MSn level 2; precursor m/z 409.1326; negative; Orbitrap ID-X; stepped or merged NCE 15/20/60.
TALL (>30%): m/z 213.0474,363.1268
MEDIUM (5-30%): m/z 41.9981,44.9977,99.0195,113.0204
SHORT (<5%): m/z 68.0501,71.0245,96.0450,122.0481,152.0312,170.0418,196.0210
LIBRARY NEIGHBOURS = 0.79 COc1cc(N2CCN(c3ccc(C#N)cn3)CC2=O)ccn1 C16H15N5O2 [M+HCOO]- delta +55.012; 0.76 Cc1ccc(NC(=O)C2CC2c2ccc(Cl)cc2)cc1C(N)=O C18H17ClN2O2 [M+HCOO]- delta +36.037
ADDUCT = [M+HCOO]-
NEUTRAL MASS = 364.1347
CANDIDATE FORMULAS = C17H18F2N4O3 (-0.8 ppm), C16H22F2O7 (+2.8 ppm), C12H21FN6O4S (+4.1 ppm); 52 CHNOPSFCl formulas within 5 ppm
FORMULA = C17H18F2N4O3
PRECURSOR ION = C18H19F2N4O5-
FRAGMENTS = 363.1268 C17H17F2N4O3-, 122.0481 C6H6N2O-, 99.0195 C3H3N2O2-, 96.0450 C5H6NO-, 41.9981 CNO-
SMILES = Cc1noc(C2CCCN(C(=O)CNC(=O)c3ccc(F)c(F)c3)C2)n1
